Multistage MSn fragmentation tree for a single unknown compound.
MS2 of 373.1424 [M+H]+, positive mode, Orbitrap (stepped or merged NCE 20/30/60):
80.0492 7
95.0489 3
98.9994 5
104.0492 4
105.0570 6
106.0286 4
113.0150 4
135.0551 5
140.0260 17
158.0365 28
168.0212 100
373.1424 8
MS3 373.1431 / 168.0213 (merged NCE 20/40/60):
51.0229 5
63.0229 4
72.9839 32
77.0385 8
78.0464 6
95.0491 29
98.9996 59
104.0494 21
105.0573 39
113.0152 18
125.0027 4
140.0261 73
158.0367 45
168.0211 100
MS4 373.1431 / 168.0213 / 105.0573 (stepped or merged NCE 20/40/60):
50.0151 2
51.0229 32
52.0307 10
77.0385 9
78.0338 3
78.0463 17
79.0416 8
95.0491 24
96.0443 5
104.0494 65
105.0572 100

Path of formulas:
C19H22ClN4O2+, minus C11H15N3O gives C8H7ClNO+, minus CClO gives C7H7N+
Top-ranked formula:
C19H21ClN4O2
Structure, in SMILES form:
CNc1ccc(Cl)c(C(=O)NC2CCN(C(=O)c3ccncc3)CC2)c1
